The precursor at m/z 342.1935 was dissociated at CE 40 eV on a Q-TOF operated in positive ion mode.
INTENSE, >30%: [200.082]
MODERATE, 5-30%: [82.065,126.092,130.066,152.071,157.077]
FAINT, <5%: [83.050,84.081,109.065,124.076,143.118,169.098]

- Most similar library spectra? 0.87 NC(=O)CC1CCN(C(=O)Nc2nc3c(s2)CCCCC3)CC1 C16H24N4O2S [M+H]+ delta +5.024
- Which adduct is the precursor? [M+H]+
- Formula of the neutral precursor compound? C18H23N5O2
- Record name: 4-(carbamoylmethyl)-N-{[2-(1H-imidazol-1-yl)phenyl]methyl}piperidine-1-carboxamide
- In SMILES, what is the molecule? NC(=O)CC1CCN(C(=O)NCc2ccccc2-n2ccnc2)CC1
